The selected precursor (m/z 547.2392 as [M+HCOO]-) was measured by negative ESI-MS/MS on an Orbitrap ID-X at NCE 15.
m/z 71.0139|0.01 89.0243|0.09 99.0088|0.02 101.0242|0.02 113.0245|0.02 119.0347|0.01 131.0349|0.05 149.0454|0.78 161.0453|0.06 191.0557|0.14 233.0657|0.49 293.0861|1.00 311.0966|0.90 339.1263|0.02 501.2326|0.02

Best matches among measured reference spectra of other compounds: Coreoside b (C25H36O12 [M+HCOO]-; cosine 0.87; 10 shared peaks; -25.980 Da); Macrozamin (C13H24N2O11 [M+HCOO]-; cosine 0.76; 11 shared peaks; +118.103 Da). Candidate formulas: C24H38O11 (-0.8 ppm), C18H34ClF3N8O3 (+3.1 ppm), C25H34N4O7 (-3.5 ppm), C19H40FN4O6PS (+3.9 ppm), C14H32F6N10OS (+4.9 ppm); 119 CHNOPSFCl formulas within 5 ppm. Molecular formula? C24H38O11. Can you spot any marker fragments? 113.0245 = hexuronic-acid or hexose ring fragment. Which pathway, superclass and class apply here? Terpenoids / Apocarotenoids / Megastigmanes. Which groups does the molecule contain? ketone, alcohol, glycoside. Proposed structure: CC1=CC(=O)CC(C)(C)C1C=CC(C)OC1OC(CO)C(O)C(O)C1OC1OCC(O)(CO)C1O. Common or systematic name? Salvionoside B. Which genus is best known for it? Trifolium.
